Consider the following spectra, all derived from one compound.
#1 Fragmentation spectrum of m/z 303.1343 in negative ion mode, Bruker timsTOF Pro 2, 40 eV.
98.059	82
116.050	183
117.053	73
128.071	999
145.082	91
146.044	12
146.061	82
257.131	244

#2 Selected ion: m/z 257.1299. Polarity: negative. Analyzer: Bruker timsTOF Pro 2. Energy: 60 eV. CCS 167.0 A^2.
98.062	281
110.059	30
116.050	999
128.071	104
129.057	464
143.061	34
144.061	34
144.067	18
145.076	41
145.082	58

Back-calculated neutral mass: 258.1361 from 303.1343 as [M+HCOO]-, 258.1372 from 257.1299 as [M-H]-.
Formula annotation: C15H18N2O2. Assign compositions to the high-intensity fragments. from the [M-H]- precursor, 145.076 C9H9N2-; 129.057 C9H7N-; 128.071 C6H10NO2-; 116.050 C8H6N-; 98.062 C5H8NO-. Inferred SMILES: O1CCC(C(=O)NCc2cc3ccccc3[nH]2)CC1.
